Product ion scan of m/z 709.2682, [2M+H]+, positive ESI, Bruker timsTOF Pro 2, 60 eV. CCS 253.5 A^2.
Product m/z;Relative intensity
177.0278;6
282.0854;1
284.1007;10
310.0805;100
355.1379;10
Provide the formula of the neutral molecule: C16H17F3N4O2. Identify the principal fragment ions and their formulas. 355.1379 C16H18F3N4O2+, 284.1007 C13H13F3N3O+. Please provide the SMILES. C(n1cc(C(=O)Nc2cc(C(=O)NCC)ccc2C)cn1)C(F)(F)F. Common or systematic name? N-[5-(ethylcarbamoyl)-2-methylphenyl]-1-(2,2,2-trifluoroethyl)-1H-pyrazole-4-carboxamide.
